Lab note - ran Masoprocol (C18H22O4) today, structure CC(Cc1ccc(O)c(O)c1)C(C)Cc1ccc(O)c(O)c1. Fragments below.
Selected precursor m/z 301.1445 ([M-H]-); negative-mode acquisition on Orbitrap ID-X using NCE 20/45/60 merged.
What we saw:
301.1431  100 "C18H21O4-"; 273.1485  2 "C17H21O3-"; 135.0446  2 "C8H7O2-"; 123.0446  5 "C7H7O2-"; 122.0368  47 "C7H6O2-"; 109.0289  6 "C6H5O2-"; 108.0211  6 "C6H4O2-"
